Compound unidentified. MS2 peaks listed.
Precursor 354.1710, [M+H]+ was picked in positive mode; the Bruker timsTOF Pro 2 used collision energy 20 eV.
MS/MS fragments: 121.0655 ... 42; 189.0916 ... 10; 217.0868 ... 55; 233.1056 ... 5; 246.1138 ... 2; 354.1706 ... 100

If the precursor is [M+H]+, then M = 354.1710 - 1.0073 = 353.1637 Da.
We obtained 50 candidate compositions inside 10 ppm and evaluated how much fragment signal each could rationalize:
C18H24FNO5 -0.4 ppm, 100%
C14H23N7O2S +0.9 ppm, 100%
C21H23NO4 +2.9 ppm, 100%
C11H21F2N7O4 +4.0 ppm, 100%
C16H24ClN5O2 +5.3 ppm, 100%
Candidate C21H23NO4 preferred (+2.9 ppm, RDBE 11); candidates such as C18H24FNO5 achieve the same coverage only with more heteroatom kinds.
Observed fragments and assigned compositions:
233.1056 C13H15NO3+, loss of C8H9O
217.0868 C13H13O3+, loss of C8H11NO
189.0916 C12H13O2+, loss of C9H11NO2
121.0655 C8H9O+, loss of C13H15NO3
Possible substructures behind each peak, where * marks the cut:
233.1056 *NC(=O)C1CC12CCOc1ccc(OC)cc12
217.0868 *C(=O)C1CC12CCOc1ccc(OC)cc12
189.0916 *C1CC12CCOc1ccc(OC)cc12
121.0655 *Cc1cccc(OC)c1
Best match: (3'S,4R)-6-methoxy-N-[(3-methoxyphenyl)methyl]-2,3-dihydrospiro[1-benzopyran-4,1'-cyclopropane]-3'-carboxamide (C21H23NO4), SMILES COc1cccc(CNC(=O)C2CC23CCOc2ccc(OC)cc23)c1
